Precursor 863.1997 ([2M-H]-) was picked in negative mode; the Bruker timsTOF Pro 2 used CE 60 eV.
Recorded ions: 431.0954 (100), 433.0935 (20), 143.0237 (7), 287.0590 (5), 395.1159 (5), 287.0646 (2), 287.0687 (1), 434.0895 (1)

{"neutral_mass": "432.1023", "formula": "C20H21ClN4O3S", "smiles": "CCN1CCN(S(=O)(=O)c2ccc(Cl)c(C(=O)Nc3cccc(C#N)c3)c2)CC1"}
